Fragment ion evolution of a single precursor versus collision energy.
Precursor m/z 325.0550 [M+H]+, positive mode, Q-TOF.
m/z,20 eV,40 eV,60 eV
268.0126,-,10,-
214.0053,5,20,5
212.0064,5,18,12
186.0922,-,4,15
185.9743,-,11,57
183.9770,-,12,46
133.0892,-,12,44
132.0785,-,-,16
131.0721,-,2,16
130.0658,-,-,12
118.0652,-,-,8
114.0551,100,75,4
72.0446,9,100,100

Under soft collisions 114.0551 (C5H8NO2+) leads; under hard collisions 72.0446 (C3H6NO+) leads.
{"fragments": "212.0064 C9H11BrN+; 186.0922 C12H12NO+; 133.0892 C9H11N+; 132.0785 C9H10N+; 131.0721 C9H9N+; 130.0658 C9H8N+; 114.0551 C5H8NO2+; 72.0446 C3H6NO+", "formula": "C14H17BrN2O2", "smiles": "CC(=O)NCCC(=O)N1CCCc2cc(Br)ccc21"}
